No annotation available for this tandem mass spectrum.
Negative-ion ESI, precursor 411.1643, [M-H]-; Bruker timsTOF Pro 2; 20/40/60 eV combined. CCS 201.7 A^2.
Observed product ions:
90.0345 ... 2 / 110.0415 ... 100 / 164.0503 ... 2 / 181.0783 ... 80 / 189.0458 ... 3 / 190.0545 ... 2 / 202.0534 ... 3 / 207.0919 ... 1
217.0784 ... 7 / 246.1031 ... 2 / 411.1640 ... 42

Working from [M-H]-: M = 411.1643 + 1.0073 = 412.1716 Da.
Only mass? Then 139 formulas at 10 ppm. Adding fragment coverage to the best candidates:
C23H26FN2O2P 0.0 ppm, 100%
C24H26ClFN2O -0.5 ppm, 100%
C16H30ClFN4O3S +1.1 ppm, 98%
C22H22F2N4O2 +1.2 ppm, 100%
Rather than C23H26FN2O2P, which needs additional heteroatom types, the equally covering C22H22F2N4O2 is selected (+1.2 ppm, RDBE 13).
How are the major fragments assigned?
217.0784 C12H10FN2O-, loss of C10H11FN2O
181.0783 C9H10FN2O-, loss of C13H11FN2O
110.0415 C6H5FN-, loss of C16H16FN3O2
Annotated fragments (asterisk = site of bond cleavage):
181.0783 *N(*)CCC(=O)Nc1cccc(F)c1
110.0415 *Nc1cccc(F)c1
These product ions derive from O=C(CCN1CCCC(c2nc(-c3ccc(F)cc3)no2)C1)Nc1cccc(F)c1, molecular formula C22H22F2N4O2.
Exact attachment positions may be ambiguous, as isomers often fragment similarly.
